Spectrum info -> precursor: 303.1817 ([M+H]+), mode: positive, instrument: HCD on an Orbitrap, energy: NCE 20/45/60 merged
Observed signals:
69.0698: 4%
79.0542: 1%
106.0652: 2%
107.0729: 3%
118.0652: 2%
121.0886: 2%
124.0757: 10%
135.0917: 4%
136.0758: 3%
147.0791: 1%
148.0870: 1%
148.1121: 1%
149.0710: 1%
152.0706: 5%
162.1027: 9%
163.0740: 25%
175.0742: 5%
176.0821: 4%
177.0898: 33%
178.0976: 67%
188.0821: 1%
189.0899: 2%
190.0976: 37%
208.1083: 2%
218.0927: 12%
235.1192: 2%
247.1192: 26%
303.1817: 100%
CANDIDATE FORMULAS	C8H24ClFN8O (-0.5 ppm), C16H22N4O2 (+0.5 ppm), C13H26ClF3N2 (+2.5 ppm), C11H25F3N4S (-2.6 ppm), C13H23FN4O3 (-3.3 ppm); 11 CHNOPSFCl formulas within 5 ppm
FORMULA	C16H22N4O2
PRECURSOR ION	C16H23N4O2+
FRAGMENTS	247.1192 C12H15N4O2+; 218.0927 C11H12N3O2+; 190.0976 C10H12N3O+; 178.0976 C9H12N3O+; 176.0821 C9H10N3O+; 163.0740 C8H9N3O+; 162.1027 C9H12N3+; 124.0757 C7H10NO+
SMILES	Cc1cc(C)c2c(OCC(=O)N3CCC3(C)C)nn(C)c2n1
